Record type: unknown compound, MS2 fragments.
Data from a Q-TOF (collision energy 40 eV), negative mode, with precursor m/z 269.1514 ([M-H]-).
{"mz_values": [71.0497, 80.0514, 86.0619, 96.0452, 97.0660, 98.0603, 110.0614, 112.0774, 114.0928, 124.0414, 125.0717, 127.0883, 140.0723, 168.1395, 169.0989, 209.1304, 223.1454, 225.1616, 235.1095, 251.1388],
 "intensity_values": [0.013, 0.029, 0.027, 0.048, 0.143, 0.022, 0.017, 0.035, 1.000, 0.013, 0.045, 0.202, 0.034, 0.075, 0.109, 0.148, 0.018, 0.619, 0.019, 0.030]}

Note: [M-H]- assumed; M = 269.1514 + 1.0073 = 270.1587 Da.
Tolerance 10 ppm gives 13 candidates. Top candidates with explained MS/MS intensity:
C13H22N2O4 +2.7 ppm, 97%
C8H23ClN6O2 +5.8 ppm, 70%
C7H23N6O3P +6.5 ppm, 95%
Formula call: C13H22N2O4 | +2.7 ppm | RDBE 4
Main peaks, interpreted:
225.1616 C12H21N2O2-, loss of carbon dioxide (CO2)
209.1304 C11H17N2O2-, loss of acetic acid (C2H4O2)
169.0989 C8H13N2O2-, loss of C5H8O2
168.1395 C10H18NO-, loss of C3H3NO3
127.0883 C6H11N2O-, loss of C7H10O3
114.0928 C6H12NO-, loss of C7H9NO3
97.0660 C6H9O-, loss of C7H12N2O3
Matched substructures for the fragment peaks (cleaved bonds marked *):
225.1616 *CC(C)(C)CC(=O)NC1CCC(=O)N(C)C1
209.1304 *C(C)(C)CC(=O)NC1CCC(=O)N(C)C1
169.0989 *CC(=O)NC1CCC(=O)N(C)C1
127.0883 *NC1CCC(=O)N(C)C1
Identified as 3,3-dimethyl-4-[(1-methyl-6-oxopiperidin-3-yl)carbamoyl]butanoic acid (C13H22N2O4); SMILES: CN1CC(NC(=O)CC(C)(C)CC(=O)O)CCC1=O
